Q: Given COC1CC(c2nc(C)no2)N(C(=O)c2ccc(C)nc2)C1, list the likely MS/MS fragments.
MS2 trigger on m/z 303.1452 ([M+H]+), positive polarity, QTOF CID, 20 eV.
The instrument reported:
|Peak m/z|Int.|assignment|
|-----|-----|-----|
|120.0449|100|C7H6NO+|
|303.1460|76|C15H19N4O3+|
|219.1137|20|C12H15N2O2+|
|92.0501|5|C6H6N+|
CCS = 170.9
